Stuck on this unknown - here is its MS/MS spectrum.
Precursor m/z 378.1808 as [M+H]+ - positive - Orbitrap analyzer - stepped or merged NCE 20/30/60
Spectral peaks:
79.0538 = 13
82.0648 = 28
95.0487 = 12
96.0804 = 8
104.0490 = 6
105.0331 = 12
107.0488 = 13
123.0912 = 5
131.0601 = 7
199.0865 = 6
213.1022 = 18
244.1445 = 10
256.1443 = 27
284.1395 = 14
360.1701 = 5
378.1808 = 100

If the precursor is [M+H]+, then M = 378.1808 - 1.0073 = 377.1735 Da.
5 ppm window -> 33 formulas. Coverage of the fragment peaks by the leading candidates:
C22H23N3O3 -1.1 ppm, 100%
C17H24ClN7O +1.2 ppm, 100%
C16H24N7O2P +1.6 ppm, 100%
C15H23N9OS -2.9 ppm, 100%
C15H20FN9O2 +3.0 ppm, 100%
Rather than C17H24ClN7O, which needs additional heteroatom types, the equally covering C22H23N3O3 is selected (-1.1 ppm, RDBE 13).
Can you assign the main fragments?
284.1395 C16H18N3O2+, loss of C6H6O
256.1443 C15H18N3O+, loss of C7H6O2
213.1022 C13H13N2O+, loss of C9H11NO2
107.0488 C7H7O+, loss of C15H17N3O2
105.0331 C7H5O+, loss of C15H19N3O2
82.0648 C5H8N+, loss of C17H16N2O3
79.0538 C6H7+, loss of C16H17N3O3
Suggested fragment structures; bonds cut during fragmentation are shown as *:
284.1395 *CC(=O)N1CCC(Cc2nnc(-c3ccccc3)o2)CC1
107.0488 *COc1ccccc1
105.0331 *COc1ccccc1
82.0648 *C1CCN(*)CC1
Name: 2-PHENOXY-1-{4-[(5-PHENYL-1,3,4-OXADIAZOL-2-YL)METHYL]PIPERIDIN-1-YL}ETHAN-1-ONE; Formula: C22H23N3O3; SMILES: c1(OCC(=O)N2CCC(Cc3nnc(-c4ccccc4)o3)CC2)ccccc1
